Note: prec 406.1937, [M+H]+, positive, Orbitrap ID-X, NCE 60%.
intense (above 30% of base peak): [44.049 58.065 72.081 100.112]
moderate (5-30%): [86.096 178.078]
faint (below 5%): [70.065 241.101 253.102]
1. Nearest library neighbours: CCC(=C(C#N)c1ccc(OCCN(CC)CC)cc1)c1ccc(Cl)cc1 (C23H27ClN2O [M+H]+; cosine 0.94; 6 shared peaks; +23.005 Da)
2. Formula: C26H28ClNO
3. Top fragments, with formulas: 100.112 C6H14N+; 72.081 C4H10N+; 58.065 C3H8N+
4. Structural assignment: CCN(CC)CCOc1ccc(C(=C(Cl)c2ccccc2)c2ccccc2)cc1
5. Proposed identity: Enclomiphene
